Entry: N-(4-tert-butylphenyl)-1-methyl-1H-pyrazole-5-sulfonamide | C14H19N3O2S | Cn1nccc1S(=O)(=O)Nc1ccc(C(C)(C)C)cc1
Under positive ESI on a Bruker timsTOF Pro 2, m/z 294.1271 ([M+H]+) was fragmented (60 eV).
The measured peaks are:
- over 30%: 132.0815, 91.0548, 93.0576, 106.0666, 118.0658, 77.0392, 108.0814, 105.0704
- 5 to 30%: 117.0575, 81.0455, 134.0967, 115.0550, 120.0806, 79.0545, 116.0621, 130.0659, 103.0545, 83.0608, 94.0650, 185.0948
